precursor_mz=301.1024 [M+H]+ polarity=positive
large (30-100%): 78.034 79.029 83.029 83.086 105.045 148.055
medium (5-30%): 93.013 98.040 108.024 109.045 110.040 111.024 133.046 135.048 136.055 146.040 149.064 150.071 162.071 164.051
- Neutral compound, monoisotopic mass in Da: 300.0944
- Formula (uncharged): C13H17FN2O3S
- Major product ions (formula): 148.055 C9H7FN+, 136.055 C8H7FN+, 110.040 C6H5FN+, 93.013 C6H2F+, 83.086 C6H11+
- Which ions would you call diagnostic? 109.045 = fluorobenzyl
- Note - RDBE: 6
- Inferred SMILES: C=C(C)CC(C)C(=O)Nc1ccc(F)c(S(N)(=O)=O)c1
- MS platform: Bruker timsTOF Pro 2
- Which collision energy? 60 eV
- CCS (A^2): 169.0
